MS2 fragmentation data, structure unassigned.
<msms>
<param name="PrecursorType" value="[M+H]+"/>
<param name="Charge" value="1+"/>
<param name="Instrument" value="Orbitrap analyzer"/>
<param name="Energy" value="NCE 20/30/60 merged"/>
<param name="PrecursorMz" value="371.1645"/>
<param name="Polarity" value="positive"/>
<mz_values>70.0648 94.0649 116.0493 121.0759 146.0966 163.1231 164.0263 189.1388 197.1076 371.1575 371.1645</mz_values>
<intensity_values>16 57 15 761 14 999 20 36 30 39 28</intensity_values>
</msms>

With [M+H]+ as the ion type, we get M = 371.1645 - 1.0073 = 370.1572.
Accurate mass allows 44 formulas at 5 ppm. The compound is C20H23ClN4O (+3.2 ppm, 11 rings plus double bonds).
My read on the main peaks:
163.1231 C10H15N2+, loss of C10H9ClN2O
121.0759 C7H9N2+, loss of C13H15ClN2O
94.0649 C6H8N+, loss of C14H16ClN3O
Rough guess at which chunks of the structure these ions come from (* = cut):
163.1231 *C1CCCc2cn(C(C)C)nc21
We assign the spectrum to 2-(4-chloro-1H-indol-3-yl)-N-[2-(propan-2-yl)-4,5,6,7-tetrahydro-2H-indazol-7-yl]acetamide, formula C20H23ClN4O, SMILES CC(C)n1cc2c(n1)C(NC(=O)Cc1c[nH]c3cccc(Cl)c13)CCC2.
